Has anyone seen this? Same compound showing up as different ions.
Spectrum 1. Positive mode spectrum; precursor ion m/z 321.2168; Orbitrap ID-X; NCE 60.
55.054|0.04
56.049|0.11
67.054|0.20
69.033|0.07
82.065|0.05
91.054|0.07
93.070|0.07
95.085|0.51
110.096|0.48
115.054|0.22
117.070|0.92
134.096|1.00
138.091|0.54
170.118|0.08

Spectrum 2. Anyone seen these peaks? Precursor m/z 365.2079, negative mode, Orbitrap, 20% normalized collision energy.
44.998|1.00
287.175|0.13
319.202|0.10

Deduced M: 320.2095 from 321.2168 as [M+H]+; 320.2097 from 365.2079 as [M+HCOO]-.
formula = C18H28N2O3
fragments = from the [M+H]+ precursor, 138.091 C8H12NO+; 134.096 C9H12N+; 117.070 C9H9+; 110.096 C7H12N+; 95.085 C7H11+
name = Dap-NE
smiles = COC(C1CCCN1)C(C)C(=O)NC(C)C(O)c1ccccc1
